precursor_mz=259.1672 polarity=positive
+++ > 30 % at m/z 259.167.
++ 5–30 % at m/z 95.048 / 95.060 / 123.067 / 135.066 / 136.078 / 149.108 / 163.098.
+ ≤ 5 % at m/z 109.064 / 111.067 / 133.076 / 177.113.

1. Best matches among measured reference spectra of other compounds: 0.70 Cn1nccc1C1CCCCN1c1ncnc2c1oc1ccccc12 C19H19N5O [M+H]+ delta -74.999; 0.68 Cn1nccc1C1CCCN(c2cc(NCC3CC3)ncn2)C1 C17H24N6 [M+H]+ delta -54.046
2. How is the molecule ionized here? [M+H]+
3. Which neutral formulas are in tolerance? C15H21F3 (+1.5 ppm), C13H18N6 (+2.4 ppm), C7H20F2N6O2 (-6.4 ppm), C12H22N2O4 (+7.6 ppm); 8 CHNOPSFCl formulas within 10 ppm
4. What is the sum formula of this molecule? C13H18N6
5. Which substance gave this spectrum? 6-[3-(1-methyl-1H-pyrazol-5-yl)piperidin-1-yl]pyrimidin-4-amine
6. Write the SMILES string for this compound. Cn1nccc1C1CCCN(c2cc(N)ncn2)C1
7. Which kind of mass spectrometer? Bruker timsTOF Pro 2
8. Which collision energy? 20/40/60 eV combined
9. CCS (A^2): 158.2
